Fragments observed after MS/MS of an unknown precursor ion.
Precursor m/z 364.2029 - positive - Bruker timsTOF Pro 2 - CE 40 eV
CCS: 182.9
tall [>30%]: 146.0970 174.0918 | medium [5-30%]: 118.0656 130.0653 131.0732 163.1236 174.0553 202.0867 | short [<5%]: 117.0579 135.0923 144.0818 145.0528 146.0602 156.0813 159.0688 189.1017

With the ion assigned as [M+H]+, the free molecule has mass 364.2029 - 1.0073 = 363.1956.
formula_candidates=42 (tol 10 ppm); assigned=C22H25N3O2; error=+2.6 ppm; rdbe=12
Interpretation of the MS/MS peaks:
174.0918 C11H12NO+, loss of C11H14N2O
163.1236 C10H15N2+, loss of C12H11NO2
146.0970 C10H12N+, loss of C12H14N2O2
131.0732 C9H9N+, loss of C13H17N2O2
118.0656 C8H8N+, loss of C14H18N2O2
With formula C22H25N3O2, the structure that explains the spectrum is CCOc1cccc2[nH]cc(CC(=O)NCC3(c4ccccn4)CCC3)c12.
